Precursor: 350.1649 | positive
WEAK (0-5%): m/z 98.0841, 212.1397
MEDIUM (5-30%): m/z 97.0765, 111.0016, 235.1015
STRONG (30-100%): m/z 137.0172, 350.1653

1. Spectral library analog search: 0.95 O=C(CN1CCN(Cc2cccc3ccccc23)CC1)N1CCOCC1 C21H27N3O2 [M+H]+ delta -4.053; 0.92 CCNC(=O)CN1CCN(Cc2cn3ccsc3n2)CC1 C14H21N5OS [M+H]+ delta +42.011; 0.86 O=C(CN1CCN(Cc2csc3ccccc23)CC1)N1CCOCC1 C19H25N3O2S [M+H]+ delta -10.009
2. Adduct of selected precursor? [M+H]+
3. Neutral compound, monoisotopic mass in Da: 349.1572
4. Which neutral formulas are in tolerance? C8H25ClFN9OS (+0.3 ppm), C16H23N5O2S (+1.1 ppm), C17H24N3O3P (+6.0 ppm), C8H22ClF2N9O2 (+6.6 ppm), C18H21F2N3O2 (-7.3 ppm); 53 CHNOPSFCl formulas within 10 ppm
5. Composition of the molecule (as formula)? C16H23N5O2S
6. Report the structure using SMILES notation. O=C(CN1CCN(Cc2cn3ccsc3n2)CC1)N1CCOCC1
7. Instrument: Bruker timsTOF Pro 2
8. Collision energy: stepped 20/40/60 eV
9. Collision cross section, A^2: 185.1
